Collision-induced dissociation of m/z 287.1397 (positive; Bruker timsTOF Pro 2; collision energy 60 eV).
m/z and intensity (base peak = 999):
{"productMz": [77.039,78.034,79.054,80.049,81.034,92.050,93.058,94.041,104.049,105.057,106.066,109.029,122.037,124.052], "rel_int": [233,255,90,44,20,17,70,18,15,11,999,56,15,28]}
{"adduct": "[M+H]+", "formula": "C16H18N2O3", "name": "3,4-dimethoxy-N-[2-(pyridin-3-yl)ethyl]benzamide", "smiles": "COc1ccc(C(=O)NCCc2cccnc2)cc1OC"}
